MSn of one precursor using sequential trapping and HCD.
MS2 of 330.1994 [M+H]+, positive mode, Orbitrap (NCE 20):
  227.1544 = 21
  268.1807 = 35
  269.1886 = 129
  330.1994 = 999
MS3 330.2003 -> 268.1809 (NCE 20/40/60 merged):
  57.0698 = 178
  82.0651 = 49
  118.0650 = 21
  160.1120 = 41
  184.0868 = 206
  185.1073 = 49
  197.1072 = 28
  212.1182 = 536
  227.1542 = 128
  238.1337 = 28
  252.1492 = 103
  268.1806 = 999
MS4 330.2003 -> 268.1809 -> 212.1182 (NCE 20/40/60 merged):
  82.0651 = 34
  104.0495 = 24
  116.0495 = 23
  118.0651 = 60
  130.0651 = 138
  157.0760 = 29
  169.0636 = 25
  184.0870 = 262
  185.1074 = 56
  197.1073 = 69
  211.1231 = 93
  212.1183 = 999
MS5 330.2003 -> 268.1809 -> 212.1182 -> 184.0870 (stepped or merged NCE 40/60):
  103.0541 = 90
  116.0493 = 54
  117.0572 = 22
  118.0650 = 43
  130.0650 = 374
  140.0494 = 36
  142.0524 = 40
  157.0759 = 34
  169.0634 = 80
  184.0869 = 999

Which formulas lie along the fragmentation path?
C19H28N3S+ -(C2H6S)-> C17H22N3+ -(C4H8)-> C13H14N3+ -(C2H4)-> C11H10N3+
formula: C19H27N3S
smiles: CCSC1=NC2(CCNCC2)N=C1c1ccc(C(C)(C)C)cc1
